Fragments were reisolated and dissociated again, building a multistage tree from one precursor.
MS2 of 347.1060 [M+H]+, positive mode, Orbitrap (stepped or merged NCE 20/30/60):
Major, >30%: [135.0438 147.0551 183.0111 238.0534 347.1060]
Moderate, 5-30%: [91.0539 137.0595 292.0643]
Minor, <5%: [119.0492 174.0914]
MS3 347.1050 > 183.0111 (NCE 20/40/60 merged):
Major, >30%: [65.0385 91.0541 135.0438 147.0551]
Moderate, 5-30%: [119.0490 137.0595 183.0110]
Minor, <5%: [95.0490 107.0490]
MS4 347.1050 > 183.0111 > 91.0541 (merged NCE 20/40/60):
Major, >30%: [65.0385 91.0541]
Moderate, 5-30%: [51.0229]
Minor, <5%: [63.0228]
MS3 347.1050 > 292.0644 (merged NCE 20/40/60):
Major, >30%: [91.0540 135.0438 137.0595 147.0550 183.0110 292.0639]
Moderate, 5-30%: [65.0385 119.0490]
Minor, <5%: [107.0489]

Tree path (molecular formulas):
C17H19N2O4S+ -(C9H12N2O)-> C8H7O3S+ -(CO3S)-> C7H7+
FORMULA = C17H18N2O4S
SMILES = Cc1cc(OC2CN(S(=O)(=O)c3ccc4c(c3)CCO4)C2)ccn1
NAME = 4-{[1-(2,3-dihydro-1-benzofuran-5-sulfonyl)azetidin-3-yl]oxy}-2-methylpyridine
